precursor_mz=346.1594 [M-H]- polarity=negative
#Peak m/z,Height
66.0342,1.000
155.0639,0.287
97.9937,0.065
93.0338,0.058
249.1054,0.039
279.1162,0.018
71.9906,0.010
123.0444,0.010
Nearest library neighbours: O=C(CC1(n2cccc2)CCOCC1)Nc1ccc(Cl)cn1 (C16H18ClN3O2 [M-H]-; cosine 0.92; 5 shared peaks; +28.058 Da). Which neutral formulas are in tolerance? C18H25N3O2S (-0.2 ppm), C10H21N9O5 (+0.3 ppm), C16H19F2N7 (-0.9 ppm), C13H28F3N3S2 (-2.9 ppm), C16H30NO3PS (-5.0 ppm); 28 CHNOPSFCl formulas within 5 ppm. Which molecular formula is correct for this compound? C18H25N3O2S. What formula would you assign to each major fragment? 66.0342 C4H4N-. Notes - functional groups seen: amide; thiazole. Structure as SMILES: CC(C)(C)c1csc(NC(=O)CC2(n3cccc3)CCOCC2)n1. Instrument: Orbitrap ID-X. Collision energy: 60% (normalized).
